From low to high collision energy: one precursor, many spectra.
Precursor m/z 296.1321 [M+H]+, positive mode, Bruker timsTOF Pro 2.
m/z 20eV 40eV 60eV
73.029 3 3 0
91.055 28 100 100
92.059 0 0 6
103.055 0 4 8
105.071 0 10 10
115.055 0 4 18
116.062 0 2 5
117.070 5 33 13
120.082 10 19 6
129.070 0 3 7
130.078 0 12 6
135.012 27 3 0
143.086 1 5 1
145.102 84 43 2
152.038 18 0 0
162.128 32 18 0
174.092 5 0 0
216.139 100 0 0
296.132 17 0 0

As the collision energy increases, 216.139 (C14H18NO+) gives way to 91.055 (C7H7+) as the dominant ion.
Formula:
C15H21NO3S
Q: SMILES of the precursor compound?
CS(=O)(=O)CCC(=O)NC(Cc1ccccc1)C1CC1
